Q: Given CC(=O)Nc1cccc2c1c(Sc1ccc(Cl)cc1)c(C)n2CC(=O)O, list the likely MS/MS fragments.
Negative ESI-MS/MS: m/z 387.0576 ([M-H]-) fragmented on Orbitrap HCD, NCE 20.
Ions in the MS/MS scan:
mz = np.array([142.9724, 301.0559, 328.0428, 343.0660, 387.0562])
int = np.array([54, 8, 14, 100, 6])
